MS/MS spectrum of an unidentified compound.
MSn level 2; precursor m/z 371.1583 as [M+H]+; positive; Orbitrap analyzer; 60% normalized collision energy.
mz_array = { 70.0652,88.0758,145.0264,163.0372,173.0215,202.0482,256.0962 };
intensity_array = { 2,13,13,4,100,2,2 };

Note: [M+H]+ assumed; M = 371.1583 - 1.0073 = 370.1510 Da.
Mass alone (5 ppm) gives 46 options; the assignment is C18H21F3N2O3, error +1.6 ppm, RDBE 8.
Sub-formulas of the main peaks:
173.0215 C8H4F3O+, loss of C10H18N2O2
145.0264 C7H4F3+, loss of C11H18N2O3
88.0758 C4H10NO+, loss of C14H12F3NO2
Substructure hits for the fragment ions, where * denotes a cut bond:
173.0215 *C(=O)c1cccc(C(F)(F)F)c1
145.0264 *c1cccc(C(F)(F)F)c1
88.0758 *N1CCOCC1
The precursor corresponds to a C18H21F3N2O3 species with structure O=C(c1cccc(C(F)(F)F)c1)N1CCC(C(=O)N2CCOCC2)CC1.
